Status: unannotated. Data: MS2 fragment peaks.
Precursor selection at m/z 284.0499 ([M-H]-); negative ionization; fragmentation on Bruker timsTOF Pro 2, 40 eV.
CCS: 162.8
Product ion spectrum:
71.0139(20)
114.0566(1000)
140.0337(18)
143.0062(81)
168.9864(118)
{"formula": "C13H13ClFNO3", "smiles": "O=C(Cc1ccc(F)cc1Cl)NC1CC(C(=O)O)C1"}
